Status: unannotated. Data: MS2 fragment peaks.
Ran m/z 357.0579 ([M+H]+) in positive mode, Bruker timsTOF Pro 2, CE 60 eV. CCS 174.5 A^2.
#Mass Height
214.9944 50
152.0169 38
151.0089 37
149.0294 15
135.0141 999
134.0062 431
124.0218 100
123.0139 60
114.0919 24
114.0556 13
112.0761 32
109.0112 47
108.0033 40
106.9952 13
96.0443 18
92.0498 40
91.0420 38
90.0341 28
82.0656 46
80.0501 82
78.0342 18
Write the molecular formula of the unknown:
C14H16N2O5S2
Structural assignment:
c1csc2cc(S(=O)(=O)N3CCCC3(COC)C(=O)O)cnc12
